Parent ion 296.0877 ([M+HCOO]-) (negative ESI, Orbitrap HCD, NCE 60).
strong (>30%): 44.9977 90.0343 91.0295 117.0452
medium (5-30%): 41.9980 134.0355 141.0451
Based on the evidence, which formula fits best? C11H13N3O4
What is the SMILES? C1(CO)OC(n2cc(C#C)c(N)nc2=O)CC1O
Q: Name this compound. 5-Ethynyl-2'-deoxycytidine
